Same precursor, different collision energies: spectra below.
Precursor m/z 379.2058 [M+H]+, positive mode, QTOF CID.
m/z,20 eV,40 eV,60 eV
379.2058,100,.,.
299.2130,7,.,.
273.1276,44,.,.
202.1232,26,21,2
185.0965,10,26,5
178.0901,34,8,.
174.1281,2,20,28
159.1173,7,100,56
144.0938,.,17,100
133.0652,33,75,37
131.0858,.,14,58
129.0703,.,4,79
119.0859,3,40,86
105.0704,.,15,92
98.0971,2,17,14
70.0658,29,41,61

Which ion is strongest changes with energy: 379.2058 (C20H31N2O3S+) at the low end, 144.0938 (C11H12+) at the high end.
1. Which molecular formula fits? C20H30N2O3S
2. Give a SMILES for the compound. Cc1cccc(C)c1C1CCCN1C(=O)NCC1(S(C)(=O)=O)CCCC1
